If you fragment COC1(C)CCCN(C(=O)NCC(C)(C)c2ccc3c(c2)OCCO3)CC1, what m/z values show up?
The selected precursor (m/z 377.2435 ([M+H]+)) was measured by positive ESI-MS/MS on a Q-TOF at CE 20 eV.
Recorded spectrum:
112.112,17%(C7H14N+) 138.092,5%(C8H12NO+) 155.118,9%(C8H15N2O+) 170.118,3%(C9H16NO2+) 191.107,4%(C12H15O2+) 345.218,100%(C20H29N2O3+) 377.244,23%(C21H33N2O4+)
